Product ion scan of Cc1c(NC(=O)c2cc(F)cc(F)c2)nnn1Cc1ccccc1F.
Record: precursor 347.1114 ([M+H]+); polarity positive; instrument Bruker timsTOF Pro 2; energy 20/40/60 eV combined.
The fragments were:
83.0295  8
109.0451  100 "C7H6F+"
141.0157  5 "C7H3F2O+"
162.0722  2
180.0825  3
319.1059  3
347.1126  43 "C17H14F3N4O+"
CCS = 180.1
